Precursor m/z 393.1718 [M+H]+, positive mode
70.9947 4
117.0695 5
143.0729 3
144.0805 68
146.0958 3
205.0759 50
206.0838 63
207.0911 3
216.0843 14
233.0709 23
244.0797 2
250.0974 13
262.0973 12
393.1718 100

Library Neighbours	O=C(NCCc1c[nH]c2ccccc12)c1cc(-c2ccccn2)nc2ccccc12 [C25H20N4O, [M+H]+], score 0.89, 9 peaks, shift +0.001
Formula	C25H20N4O
Class	Quinolines and derivatives / Quinoline carboxamides
Smiles	c1ccc2nc(-c3ccncc3)cc(C(=O)NCCc3c[nH]c4ccccc34)c2c1
Instrument	Orbitrap ID-X
Collision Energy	merged NCE 20/45/60
